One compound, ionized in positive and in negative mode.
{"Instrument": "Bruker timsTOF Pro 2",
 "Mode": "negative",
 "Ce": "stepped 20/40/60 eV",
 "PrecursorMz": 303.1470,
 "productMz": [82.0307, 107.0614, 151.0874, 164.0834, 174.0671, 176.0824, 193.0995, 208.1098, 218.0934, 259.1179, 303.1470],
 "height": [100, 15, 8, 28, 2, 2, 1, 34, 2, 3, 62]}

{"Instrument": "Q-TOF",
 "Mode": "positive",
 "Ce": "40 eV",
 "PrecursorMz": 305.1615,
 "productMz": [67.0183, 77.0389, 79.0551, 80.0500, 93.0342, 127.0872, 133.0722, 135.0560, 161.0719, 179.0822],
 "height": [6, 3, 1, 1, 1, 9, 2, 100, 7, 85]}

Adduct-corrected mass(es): 304.1543 from 303.1470 as [M-H]-; 304.1542 from 305.1615 as [M+H]+.
{"formula": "C15H20N4O3", "fragments": "from the [M-H]- precursor, 208.1098 C10H14N3O2-, 164.0834 C8H10N3O-, 151.0874 C8H11N2O-, 107.0614 C6H7N2-, 82.0307 C4H4NO-", "smiles": "C1(C)Cc2c(C(=O)N(C)Cc3cc(C)on3)n[nH]c2C(C)O1"}
